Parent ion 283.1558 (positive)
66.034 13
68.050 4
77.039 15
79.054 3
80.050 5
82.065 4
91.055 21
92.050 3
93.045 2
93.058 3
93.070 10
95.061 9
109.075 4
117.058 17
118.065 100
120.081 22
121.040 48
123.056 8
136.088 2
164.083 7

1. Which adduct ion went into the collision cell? [M+H]+
2. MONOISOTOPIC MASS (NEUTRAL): 282.1481
3. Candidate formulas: C13H27FOS2 (-0.8 ppm), C16H18N4O (+1.6 ppm), C12H23FO6 (+2.3 ppm), C10H20F2N4O3 (-6.5 ppm), C10H23ClN4O3 (+9.4 ppm); 18 CHNOPSFCl formulas within 10 ppm
4. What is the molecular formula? C16H18N4O
5. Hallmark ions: 91.055 = benzyl/tropylium, 77.039 = phenyl
6. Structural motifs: amide; tertiary amine; benzene ring; pyrazole
7. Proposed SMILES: CN1CCc2[nH]nc(C(=O)N3Cc4ccccc4C3)c2C1
8. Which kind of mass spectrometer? Bruker timsTOF Pro 2
9. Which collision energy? 60 eV
10. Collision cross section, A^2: 174.0
